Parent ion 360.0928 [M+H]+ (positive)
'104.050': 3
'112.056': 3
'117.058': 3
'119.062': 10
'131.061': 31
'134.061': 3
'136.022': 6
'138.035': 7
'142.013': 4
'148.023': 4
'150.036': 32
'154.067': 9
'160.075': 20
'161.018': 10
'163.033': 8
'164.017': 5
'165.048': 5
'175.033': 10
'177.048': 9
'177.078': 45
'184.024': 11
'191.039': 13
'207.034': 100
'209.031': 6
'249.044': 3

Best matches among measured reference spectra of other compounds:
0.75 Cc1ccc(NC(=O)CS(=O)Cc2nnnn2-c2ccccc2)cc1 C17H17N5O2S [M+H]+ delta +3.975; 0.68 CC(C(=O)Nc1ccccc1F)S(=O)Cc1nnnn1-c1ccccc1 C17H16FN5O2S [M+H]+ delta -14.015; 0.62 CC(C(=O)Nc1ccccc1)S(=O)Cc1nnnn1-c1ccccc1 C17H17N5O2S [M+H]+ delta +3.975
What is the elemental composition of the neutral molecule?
C16H14FN5O2S
What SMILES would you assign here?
O=C(CS(=O)Cc1nnnn1-c1ccccc1)Nc1cccc(F)c1
MS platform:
Bruker timsTOF Pro 2
CE:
20 eV
CCS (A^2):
178.6
